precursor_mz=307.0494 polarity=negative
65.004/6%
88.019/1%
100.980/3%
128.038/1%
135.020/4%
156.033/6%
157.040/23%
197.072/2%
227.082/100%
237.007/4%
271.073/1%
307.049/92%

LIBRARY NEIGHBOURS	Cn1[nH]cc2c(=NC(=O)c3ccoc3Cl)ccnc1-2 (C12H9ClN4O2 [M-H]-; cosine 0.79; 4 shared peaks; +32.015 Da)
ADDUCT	[M-H]-
NEUTRAL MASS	308.0564
CANDIDATE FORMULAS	C11H16O8S (+0.3 ppm), C14H13ClN2O4 (+0.9 ppm), C13H13N2O5P (+1.5 ppm), C18H7F3N2 (+1.8 ppm), C7H18ClFN4O2S2 (+7.5 ppm); 78 CHNOPSFCl formulas within 10 ppm
FORMULA	C14H13ClN2O4
SMILES	C1(Oc2cc(NC(=O)c3ccoc3Cl)ccn2)CCOC1
NAME	2-chloro-N-[2-(oxolan-3-yloxy)pyridin-4-yl]furan-3-carboxamide
INSTRUMENT	Bruker timsTOF Pro 2
COLLISION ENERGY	stepped 20/40/60 eV
CCS	174.1
